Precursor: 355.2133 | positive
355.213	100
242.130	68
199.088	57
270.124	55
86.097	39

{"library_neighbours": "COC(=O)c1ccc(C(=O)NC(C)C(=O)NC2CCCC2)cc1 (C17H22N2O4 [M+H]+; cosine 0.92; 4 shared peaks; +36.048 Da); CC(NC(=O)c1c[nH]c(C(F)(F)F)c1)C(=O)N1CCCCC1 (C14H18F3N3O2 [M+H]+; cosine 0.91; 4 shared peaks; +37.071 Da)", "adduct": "[M+H]+", "neutral_mass": "354.2056", "formula": "C20H26N4O2", "neutral_losses": "C5H11N (piperidine) to 270.124", "name": "5-methyl-1-(2-methylphenyl)-N-[1-oxo-1-(piperidin-1-yl)propan-2-yl]-1H-pyrazole-4-carboxamide", "smiles": "Cc1ccccc1-n1ncc(C(=O)NC(C)C(=O)N2CCCCC2)c1C", "instrument": "Bruker timsTOF Pro 2", "collision_energy": "20 eV", "ccs": "197.7"}
